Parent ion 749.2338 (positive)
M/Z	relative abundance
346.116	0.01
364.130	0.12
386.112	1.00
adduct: [2M+Na]+
neutral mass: 363.1219
formula: C20H17N3O4
precursor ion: C40H34N6NaO8+
fragments: 386.112 C20H17N3NaO4+
smiles: O=C(CN1C(=O)C(=O)N(C2CC2)C1=O)Nc1ccccc1-c1ccccc1
instrument: Bruker timsTOF Pro 2
collision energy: 40 eV
ccs: 256.9
